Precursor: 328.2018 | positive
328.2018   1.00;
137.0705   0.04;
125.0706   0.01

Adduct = [M+H]+
Formula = C19H25N3O2
Fragments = 137.0705 C7H9N2O+
Smiles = CC(C)c1ccc(CCC(=O)NCc2cnc3n2CCOC3)cc1
Instrument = Orbitrap ID-X
Collision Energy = NCE 20
